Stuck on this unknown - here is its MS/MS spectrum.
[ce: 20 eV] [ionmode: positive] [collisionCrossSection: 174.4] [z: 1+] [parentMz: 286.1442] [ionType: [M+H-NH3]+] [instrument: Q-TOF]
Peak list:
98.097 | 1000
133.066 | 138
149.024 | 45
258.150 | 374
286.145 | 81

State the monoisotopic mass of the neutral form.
302.1630
Formula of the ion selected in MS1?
C17H20NO3+
Fragmentation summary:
258.150 C16H20NO2+; 133.066 C9H9O+; 98.097 C6H12N+
Which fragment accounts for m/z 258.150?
C16H20NO2+
Neutral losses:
CO (carbon monoxide) to 258.150
Candidate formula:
C17H22N2O3
What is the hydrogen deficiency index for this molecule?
8
Groups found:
amide, benzene ring, piperidine
Output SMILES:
CC1CCN(C(=O)Cc2ccc3c(c2)CCO3)C(C(N)=O)C1
